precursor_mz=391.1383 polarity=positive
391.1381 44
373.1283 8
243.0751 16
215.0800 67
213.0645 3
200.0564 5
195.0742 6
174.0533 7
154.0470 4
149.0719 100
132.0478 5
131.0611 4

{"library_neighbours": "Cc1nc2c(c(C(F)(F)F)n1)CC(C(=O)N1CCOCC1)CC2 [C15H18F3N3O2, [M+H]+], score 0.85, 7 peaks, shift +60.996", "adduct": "[M+H]+", "candidate_formulas": "C19H17F3N4O2 (+1.7 ppm), C13H20ClFN8O3 (-5.3 ppm), C12H22F3N4O5P (+7.8 ppm); 146 CHNOPSFCl formulas within 10 ppm", "formula": "C19H17F3N4O2", "rdbe": "12", "smiles": "Cc1nc2c(c(C(F)(F)F)n1)CC(C(=O)Nc1cccc3c1C(=O)NC3)CC2", "instrument": "Bruker timsTOF Pro 2", "collision_energy": "stepped 20/40/60 eV", "ccs": "188.6"}
